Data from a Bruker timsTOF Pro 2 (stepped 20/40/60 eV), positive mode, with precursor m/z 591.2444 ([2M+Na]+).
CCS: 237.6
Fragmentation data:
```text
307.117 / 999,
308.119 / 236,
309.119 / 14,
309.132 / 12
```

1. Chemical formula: C15H16N4O2
2. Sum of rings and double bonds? 10
